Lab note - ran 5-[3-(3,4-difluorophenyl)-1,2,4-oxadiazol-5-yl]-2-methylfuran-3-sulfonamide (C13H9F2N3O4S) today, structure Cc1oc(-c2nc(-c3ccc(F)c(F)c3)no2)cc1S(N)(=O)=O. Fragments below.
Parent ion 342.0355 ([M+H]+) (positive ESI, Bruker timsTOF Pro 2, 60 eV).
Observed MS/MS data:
Big peaks, over 30%:
123.0085 79.0179
Mid-size peaks, 5 to 30%:
68.9976 170.9748 128.9662 188.0034
Small peaks, up to 5%:
78.0320
CCS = 177.6
